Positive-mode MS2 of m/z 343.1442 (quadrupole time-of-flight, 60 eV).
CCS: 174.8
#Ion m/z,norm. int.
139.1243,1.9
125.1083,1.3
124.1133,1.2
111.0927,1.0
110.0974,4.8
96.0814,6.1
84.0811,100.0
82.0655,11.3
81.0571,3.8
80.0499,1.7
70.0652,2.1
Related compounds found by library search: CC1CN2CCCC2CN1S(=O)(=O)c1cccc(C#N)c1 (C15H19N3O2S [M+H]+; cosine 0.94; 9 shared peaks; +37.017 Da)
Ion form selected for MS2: [M+H]+
What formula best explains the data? C14H22N4O4S
Product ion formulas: 96.0814 C6H10N+, 84.0811 C5H10N+, 82.0655 C5H8N+
Diagnostic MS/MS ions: 70.0652 = pyrrolinium (proline/pyrrolidine immonium)
Output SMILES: C1(C)CN2CCCC2CN1S(=O)(=O)c1cn(C)c(=O)n(C)c1=O
